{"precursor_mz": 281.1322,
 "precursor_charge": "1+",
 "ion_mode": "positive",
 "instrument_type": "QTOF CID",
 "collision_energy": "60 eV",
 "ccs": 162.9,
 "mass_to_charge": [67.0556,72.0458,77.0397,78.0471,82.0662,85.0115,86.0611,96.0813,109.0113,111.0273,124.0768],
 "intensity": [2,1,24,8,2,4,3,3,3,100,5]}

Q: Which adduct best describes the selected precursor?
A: [M+H]+
Q: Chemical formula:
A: C14H20N2O2S
Q: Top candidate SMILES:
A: CC(NC(=O)N1CCOCC1C1CC1)c1cccs1
